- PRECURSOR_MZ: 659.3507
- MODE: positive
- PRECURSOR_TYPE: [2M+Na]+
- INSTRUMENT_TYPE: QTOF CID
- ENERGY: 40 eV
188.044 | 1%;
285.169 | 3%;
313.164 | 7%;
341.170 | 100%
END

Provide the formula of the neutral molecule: C15H22N6O2. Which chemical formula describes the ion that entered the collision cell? C30H44N12NaO4+. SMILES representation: Cc1nc(Cn2cc(C(=O)NCCC3CCCCC3)nn2)no1.
